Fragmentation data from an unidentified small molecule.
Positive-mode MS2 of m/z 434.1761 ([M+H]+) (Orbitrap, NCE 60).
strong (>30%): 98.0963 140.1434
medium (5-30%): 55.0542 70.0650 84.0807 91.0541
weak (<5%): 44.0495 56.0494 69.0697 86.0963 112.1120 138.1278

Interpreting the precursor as [M+H]+ gives M = 434.1761 - 1.0073, i.e. 433.1688 Da.
79 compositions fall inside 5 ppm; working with C23H29Cl2N3O (+0.1 ppm; RDBE 10).
So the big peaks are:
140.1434 C9H18N+, loss of C14H12Cl2N2O
98.0963 C6H12N+, loss of C17H18Cl2N2O
91.0541 C7H7+, loss of C16H23Cl2N3O; benzyl/tropylium
86.0963 C5H12N+, loss of C18H18Cl2N2O
84.0807 C5H10N+, loss of C18H20Cl2N2O; tetrahydropyridinium (piperidine type)
70.0650 C4H8N+, loss of C19H22Cl2N2O
55.0542 C4H7+, loss of C19H23Cl2N3O
44.0495 C2H6N+, loss of C21H24Cl2N2O
Fragmentation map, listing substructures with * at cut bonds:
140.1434 *C1CCN(CCCC)CC1
91.0541 *Cc1ccccc1
70.0650 *N(*)CCCC
55.0542 *CCCC
Spectrum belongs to NAcM-OPT (C23H29Cl2N3O); structure given as CCCCN1CCC(N(Cc2ccccc2)C(=O)Nc2ccc(Cl)c(Cl)c2)CC1.
